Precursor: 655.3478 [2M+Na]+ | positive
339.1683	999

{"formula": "C18H24N2O3", "fragments": "339.1683 C18H24N2NaO3+", "rdbe": "8", "instrument": "Bruker timsTOF Pro 2", "collision_energy": "60 eV", "ccs": "260.2"}
